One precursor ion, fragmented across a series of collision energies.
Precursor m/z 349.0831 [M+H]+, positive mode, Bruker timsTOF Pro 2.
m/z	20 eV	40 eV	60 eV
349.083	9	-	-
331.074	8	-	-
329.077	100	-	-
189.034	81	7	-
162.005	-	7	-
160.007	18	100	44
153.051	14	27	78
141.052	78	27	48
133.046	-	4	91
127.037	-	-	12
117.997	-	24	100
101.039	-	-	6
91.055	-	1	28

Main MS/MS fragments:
329.077 C14H15F2N2O3S+; 160.007 C5H6NO3S+; 153.051 C9H7F2+
Elemental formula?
C14H15F3N2O3S
Structure, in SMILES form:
Cc1noc(C)c1S(=O)(=O)NCCc1ccc(C(F)(F)F)cc1
